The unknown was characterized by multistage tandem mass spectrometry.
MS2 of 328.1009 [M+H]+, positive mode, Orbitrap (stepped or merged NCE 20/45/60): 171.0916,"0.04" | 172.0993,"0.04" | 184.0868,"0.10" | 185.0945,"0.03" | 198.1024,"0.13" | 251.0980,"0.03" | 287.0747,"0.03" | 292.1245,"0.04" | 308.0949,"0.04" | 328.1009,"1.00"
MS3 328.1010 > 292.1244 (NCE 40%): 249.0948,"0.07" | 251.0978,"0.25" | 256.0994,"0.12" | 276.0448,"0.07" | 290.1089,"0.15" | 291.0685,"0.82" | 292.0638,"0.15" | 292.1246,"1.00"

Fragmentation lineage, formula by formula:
C18H16ClFN3+ -(ClH)-> C18H15FN3+
Question: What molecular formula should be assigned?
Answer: C18H15ClFN3
Question: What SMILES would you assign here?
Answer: Cc1ccc2c(c1)-c1cc(C)nn1C(c1c(F)cccc1Cl)N2
